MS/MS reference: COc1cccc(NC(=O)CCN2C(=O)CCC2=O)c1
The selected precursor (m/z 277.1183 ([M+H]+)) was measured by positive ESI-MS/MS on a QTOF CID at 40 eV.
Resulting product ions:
mz 72.044 | height 6 | assignment C3H6NO+; mz 77.041 | height 9 | assignment C6H5+; mz 84.044 | height 53 | assignment C4H6NO+; mz 92.051 | height 3 | assignment C6H6N+; mz 98.061 | height 18 | assignment C5H8NO+; mz 100.041 | height 14 | assignment C4H6NO2+; mz 107.049 | height 8 | assignment C7H7O+; mz 112.039 | height 45 | assignment C5H6NO2+; mz 124.076 | height 20 | assignment C7H10NO+; mz 124.088 | height 3; mz 126.056 | height 74 | assignment C6H8NO2+; mz 136.081 | height 5; mz 154.051 | height 100 | assignment C7H8NO3+; mz 160.073 | height 5; mz 160.076 | height 22 | assignment C10H10NO+; mz 178.085 | height 5
CCS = 165.3
